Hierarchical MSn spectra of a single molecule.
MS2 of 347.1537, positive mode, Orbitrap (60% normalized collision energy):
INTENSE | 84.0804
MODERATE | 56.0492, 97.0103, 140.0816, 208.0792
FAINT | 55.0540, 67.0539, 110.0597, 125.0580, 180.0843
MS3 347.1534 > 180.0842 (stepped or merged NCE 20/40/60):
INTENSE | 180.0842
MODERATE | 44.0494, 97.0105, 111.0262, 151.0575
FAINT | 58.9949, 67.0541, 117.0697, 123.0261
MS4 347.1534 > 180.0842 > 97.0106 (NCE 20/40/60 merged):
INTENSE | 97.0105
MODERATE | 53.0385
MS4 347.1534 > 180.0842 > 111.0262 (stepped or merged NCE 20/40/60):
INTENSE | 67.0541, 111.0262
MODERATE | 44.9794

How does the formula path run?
C17H23N4O2S+ -(C7H9N3O2)-> C10H14NS+ -(C5H9N)-> C5H5S+
{"adduct": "[M+H]+", "formula": "C17H22N4O2S", "smiles": "CN(C)c1nccnc1OC1CCCN(C(=O)Cc2cccs2)C1"}
